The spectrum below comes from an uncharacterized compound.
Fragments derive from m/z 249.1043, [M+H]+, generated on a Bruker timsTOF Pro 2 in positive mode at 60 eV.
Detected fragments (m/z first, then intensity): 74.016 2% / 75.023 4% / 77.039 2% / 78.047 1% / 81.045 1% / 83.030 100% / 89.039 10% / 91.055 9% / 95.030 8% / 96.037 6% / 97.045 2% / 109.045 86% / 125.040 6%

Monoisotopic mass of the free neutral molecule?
248.0961
Best-matching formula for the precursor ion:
C13H14FN2O2+
For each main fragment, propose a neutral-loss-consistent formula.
109.045 C7H6F+; 89.039 C7H5+; 83.030 C5H4F+
Annotation, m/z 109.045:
C7H6F+
The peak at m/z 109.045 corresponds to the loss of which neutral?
C6H8N2O2
Indicative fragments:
109.045 = fluorobenzyl
Chemical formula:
C13H13FN2O2
Note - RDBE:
8
Does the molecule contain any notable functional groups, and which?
benzene ring; aryl fluoride
Write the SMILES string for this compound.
c1(OCc2nc(C3CC3)no2)ccc(C)c(F)c1
